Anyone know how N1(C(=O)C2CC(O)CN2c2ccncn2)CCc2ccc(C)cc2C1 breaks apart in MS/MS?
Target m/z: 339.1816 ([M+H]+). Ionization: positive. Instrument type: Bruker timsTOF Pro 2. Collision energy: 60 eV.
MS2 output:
SMALL PEAKS (≤ 5 %)	81.045	93.045	108.056	119.086	134.072	146.096
MID-SIZE PEAKS (5–30 %)	80.037	94.053	109.064	122.071	146.072	164.082	165.090
BIG PEAKS (> 30 %)	120.056	121.064
CCS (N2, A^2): 182.7
